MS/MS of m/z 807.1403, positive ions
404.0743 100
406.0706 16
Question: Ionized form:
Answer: [2M+H]+
Question: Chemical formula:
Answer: C18H17N3O4S2
Question: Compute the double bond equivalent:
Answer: 12
Question: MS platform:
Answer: Bruker timsTOF Pro 2
Question: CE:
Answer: 20 eV
Question: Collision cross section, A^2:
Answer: 281.6
